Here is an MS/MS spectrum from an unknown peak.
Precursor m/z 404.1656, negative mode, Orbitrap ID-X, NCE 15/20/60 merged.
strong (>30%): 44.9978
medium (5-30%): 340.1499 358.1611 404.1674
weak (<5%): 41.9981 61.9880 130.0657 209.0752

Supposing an [M+HCOO]- ion, M works out to 404.1656 - 44.9982 = 359.1674 Da.
Of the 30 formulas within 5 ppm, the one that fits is C19H25N3O2S (+1.8 ppm, RDBE 9).
Peak-by-peak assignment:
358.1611 C19H24N3O2S-, loss of formic acid from the adduct (CH2O2)
340.1499 C19H22N3OS-, loss of CH4O3
Candidate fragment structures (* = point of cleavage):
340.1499 *C1Cc2ccccc2C1NC(=O)NCCc1csc(C(C)(C)C)n1
Record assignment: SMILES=CC(C)(C)c1nc(CCNC(=O)NC2c3ccccc3CC2O)cs1; formula=C19H25N3O2S
